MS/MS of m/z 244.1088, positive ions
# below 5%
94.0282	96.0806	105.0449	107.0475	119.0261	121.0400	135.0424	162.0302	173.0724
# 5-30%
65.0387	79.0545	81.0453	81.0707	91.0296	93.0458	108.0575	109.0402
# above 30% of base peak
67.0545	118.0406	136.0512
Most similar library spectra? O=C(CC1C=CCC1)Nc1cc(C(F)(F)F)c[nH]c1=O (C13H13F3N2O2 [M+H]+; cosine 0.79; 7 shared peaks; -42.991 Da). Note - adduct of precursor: [M+H]+. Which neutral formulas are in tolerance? C8H16F3N3S (-0.7 ppm), C7H19Cl2N5 (-0.9 ppm), C5H15ClFN7O (+1.9 ppm), C13H13N3O2 (+3.1 ppm); 14 CHNOPSFCl formulas within 10 ppm. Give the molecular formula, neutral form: C13H13N3O2. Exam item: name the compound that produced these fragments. 3-{5-[(cyclopent-2-en-1-yl)methyl]-1,2,4-oxadiazol-3-yl}-1,2-dihydropyridin-2-one. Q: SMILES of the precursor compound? O=c1[nH]cccc1-c1noc(CC2C=CCC2)n1. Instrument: Bruker timsTOF Pro 2. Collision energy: 40 eV. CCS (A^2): 154.9.
